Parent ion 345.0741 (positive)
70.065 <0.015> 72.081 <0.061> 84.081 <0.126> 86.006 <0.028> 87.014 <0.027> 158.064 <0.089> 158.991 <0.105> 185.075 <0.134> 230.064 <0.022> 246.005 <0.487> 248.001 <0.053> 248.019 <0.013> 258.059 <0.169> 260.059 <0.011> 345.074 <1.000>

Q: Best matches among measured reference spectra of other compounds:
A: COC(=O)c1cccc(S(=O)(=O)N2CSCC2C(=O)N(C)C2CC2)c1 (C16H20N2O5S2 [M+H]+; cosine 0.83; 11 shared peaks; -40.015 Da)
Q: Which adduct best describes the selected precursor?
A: [M+H]+
Q: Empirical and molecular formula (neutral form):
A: C14H17FN2O3S2
Q: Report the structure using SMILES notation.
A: C1SCN(S(=O)(=O)c2ccc(F)cc2)C1C(=O)N1CCCC1
Q: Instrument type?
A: Bruker timsTOF Pro 2
Q: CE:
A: 20 eV
Q: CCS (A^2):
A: 171.3
